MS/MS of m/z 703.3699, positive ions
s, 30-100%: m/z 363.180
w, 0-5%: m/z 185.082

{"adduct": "[2M+Na]+", "formula": "C19H24N4O2", "precursor_ion": "C38H48N8NaO4+", "fragments": "363.180 C19H24N4NaO2+", "rdbe": "10", "smiles": "COc1ncc(C)cc1NC(=O)c1ccc(N2CCC(C)CC2)nc1", "name": "N-(2-methoxy-5-methylpyridin-3-yl)-6-(4-methylpiperidin-1-yl)pyridine-3-carboxamide", "instrument": "Bruker timsTOF Pro 2", "collision_energy": "40 eV", "ccs": "286.4"}
